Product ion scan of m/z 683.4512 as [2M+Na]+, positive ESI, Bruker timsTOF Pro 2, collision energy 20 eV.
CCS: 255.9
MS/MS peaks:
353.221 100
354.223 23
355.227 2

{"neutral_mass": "330.2307", "formula": "C20H30N2O2"}
